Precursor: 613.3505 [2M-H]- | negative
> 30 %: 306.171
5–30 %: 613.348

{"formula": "C17H25NO4", "fragments": "306.171 C17H24NO4-", "rdbe": "6", "instrument": "Bruker timsTOF Pro 2", "collision_energy": "20 eV", "ccs": "255.2"}
